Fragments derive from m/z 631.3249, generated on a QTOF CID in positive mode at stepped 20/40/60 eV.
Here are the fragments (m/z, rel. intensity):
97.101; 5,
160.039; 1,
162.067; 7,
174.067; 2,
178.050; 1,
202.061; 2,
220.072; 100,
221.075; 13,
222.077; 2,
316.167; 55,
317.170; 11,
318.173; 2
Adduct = [2M+H]+
Formula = C17H21N3O3
Precursor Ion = C34H43N6O6+
Groups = amide, benzene ring
Smiles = CC1CCCC(OCC(=O)Nc2cccc(-c3nnco3)c2)C1
Name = 2-[(3-methylcyclohexyl)oxy]-N-[3-(1,3,4-oxadiazol-2-yl)phenyl]acetamide
